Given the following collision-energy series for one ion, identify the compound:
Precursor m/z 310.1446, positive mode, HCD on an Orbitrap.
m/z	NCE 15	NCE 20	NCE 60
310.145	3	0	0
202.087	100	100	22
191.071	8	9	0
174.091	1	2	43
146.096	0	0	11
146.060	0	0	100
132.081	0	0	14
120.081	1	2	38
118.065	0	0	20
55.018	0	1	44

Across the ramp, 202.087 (C12H12NO2+) is the base peak at the low end and 146.060 (C9H8NO+) at the high end.
- Precursor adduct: [M+H]+
- Molecular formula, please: C19H19NO3
- Translate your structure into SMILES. Cc1ccc(OC(=O)CCC(=O)N2CCc3ccccc32)cc1
